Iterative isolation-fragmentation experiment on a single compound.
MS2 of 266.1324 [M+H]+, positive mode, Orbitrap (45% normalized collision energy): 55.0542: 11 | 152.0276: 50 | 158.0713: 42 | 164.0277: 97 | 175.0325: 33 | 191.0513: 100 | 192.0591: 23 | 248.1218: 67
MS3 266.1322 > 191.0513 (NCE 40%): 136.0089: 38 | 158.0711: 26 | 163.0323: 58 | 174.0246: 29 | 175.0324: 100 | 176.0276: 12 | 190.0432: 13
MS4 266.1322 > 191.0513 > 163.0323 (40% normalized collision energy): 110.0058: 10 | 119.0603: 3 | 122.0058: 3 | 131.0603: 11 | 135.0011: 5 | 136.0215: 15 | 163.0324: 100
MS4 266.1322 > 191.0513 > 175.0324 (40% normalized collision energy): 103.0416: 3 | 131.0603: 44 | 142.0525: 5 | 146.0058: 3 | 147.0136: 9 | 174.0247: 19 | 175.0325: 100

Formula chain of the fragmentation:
C13H20N3OS+ -(C4H11O)-> C9H9N3S+ -(CH2N)-> C8H7N2S+
C13H20N3OS+ -(C4H11O)-> C9H9N3S+ -(H2N)-> C9H7N2S+
Empirical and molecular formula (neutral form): C13H19N3OS. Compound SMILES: CC(C)(C)CC(O)CNc1ncnc2ccsc12.
